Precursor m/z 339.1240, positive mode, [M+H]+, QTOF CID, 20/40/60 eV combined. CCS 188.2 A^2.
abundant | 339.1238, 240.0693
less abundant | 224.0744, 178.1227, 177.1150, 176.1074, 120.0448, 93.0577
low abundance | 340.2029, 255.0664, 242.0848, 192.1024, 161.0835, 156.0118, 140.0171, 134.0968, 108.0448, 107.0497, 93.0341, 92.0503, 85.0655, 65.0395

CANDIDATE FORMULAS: C13H18N6O3S (+1.8 ppm), C7H21Cl2FN8O2 (+5.5 ppm), C15H19ClN4O3 (+6.4 ppm), C14H23FO6S (-9.5 ppm), C9H22Cl2F2N6O (-9.8 ppm); 76 CHNOPSFCl formulas within 10 ppm
FORMULA: C13H18N6O3S
FRAGMENTS: 242.0848 C11H16NO3S+, 240.0693 C11H14NO3S+, 224.0744 C11H14NO2S+, 178.1227 C11H16NO+, 176.1074 C11H14NO+, 120.0448 C7H6NO+, 93.0577 C6H7N+
GROUPS: amide; sulfonamide; benzene ring
SMILES: Cn1nnc(NS(=O)(=O)c2ccc(NC(=O)C(C)(C)C)cc2)n1
